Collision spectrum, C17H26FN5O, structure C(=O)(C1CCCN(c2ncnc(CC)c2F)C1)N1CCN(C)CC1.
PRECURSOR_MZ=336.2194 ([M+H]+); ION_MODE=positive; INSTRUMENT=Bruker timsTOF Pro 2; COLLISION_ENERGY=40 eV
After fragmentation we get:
tall [> 30 %]: 208.125 [C11H15FN3+] 236.120 [C12H15FN3O+] 150.011 143.062 247.100 [C12H12FN4O+] 154.078 [C7H9FN3+]. medium [5–30 %]: 180.093 [C9H11FN3+] 249.097 101.108 [C5H13N2+] 94.065 [C6H8N+] 218.109 [C12H13FN3+].
